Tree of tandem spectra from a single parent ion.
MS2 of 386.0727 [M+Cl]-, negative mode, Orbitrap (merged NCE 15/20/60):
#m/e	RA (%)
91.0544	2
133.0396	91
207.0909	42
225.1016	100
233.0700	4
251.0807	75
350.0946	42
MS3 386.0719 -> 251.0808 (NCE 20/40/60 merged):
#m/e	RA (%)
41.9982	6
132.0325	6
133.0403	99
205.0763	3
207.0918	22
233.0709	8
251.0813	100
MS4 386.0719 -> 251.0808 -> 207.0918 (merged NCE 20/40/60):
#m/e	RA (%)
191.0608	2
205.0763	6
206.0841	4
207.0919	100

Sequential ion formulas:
C19H17ClN3O2S- -(C4H6ClNS)-> C15H11N2O2- -(CO2)-> C14H11N2-
- Suggest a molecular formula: C19H17N3O2S
- Deduced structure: Cc1ccccc1C(=O)Nc1ccccc1NC(=O)Nc1cccs1
